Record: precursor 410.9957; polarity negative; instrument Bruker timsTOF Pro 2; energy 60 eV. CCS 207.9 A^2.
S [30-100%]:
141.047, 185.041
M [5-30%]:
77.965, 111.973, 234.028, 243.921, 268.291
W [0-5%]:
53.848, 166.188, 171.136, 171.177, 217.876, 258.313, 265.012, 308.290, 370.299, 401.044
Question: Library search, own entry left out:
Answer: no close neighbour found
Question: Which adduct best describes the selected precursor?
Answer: [M-H]-
Question: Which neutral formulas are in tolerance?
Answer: C15H13Cl2F3N2O2S (+0.7 ppm), C15H7ClF6N2O3 (-4.8 ppm), C14H5ClN10O2S (+5.7 ppm), C10H18FO10PS2 (-8.1 ppm); 283 CHNOPSFCl formulas within 10 ppm
Question: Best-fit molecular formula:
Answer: C15H13Cl2F3N2O2S
Question: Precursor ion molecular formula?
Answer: C15H12Cl2F3N2O2S-
Question: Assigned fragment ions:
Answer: 77.965 NO2S-
Question: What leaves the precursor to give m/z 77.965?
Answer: C15H12Cl2F3N
Question: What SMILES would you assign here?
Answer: CC(Nc1ccc(S(N)(=O)=O)c(C(F)(F)F)c1)c1ccc(Cl)cc1Cl
